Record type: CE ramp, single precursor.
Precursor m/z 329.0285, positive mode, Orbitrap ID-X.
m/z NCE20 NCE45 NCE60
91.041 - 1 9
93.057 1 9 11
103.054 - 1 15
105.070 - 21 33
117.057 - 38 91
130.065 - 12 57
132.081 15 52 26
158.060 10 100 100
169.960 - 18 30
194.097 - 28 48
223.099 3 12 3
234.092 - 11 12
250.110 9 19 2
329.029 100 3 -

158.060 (C10H8NO+) becomes the base peak at high energy, while 329.029 (C16H14BrN2O+) holds that role at low energy.
Ionized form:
[M+H]+
From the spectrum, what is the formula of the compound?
C16H13BrN2O
Q: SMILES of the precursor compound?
Cc1ccc(C2C=NN(c3ccc(Br)cc3)C2=O)cc1
